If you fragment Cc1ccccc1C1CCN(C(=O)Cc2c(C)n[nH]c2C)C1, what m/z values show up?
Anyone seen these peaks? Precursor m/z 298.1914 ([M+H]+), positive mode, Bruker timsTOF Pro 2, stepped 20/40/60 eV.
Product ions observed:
298.1924 999 C18H24N3O+
109.0766 835 C6H9N2+
162.1281 105 C11H16N+
137.0716 63 C7H9N2O+
145.1014 57 C11H13+
105.0700 49 C8H9+
68.0496 41 C4H6N+
130.0778 30 C10H10+
115.0551 27 C9H7+
117.0701 24 C9H9+
